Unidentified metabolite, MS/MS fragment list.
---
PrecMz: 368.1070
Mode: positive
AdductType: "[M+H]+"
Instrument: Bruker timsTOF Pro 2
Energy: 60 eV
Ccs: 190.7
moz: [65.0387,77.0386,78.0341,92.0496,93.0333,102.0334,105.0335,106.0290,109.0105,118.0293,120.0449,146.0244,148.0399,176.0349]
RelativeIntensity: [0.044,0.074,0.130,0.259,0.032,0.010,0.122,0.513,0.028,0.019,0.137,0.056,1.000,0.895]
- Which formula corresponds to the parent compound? C19H17N3O3S
- Enter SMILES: O=C1COc2ccc(C(=O)NCCCc3nc4ccccc4s3)cc2N1
- Name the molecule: N-[3-(1,3-benzothiazol-2-yl)propyl]-3-oxo-3,4-dihydro-2H-1,4-benzoxazine-6-carboxamide
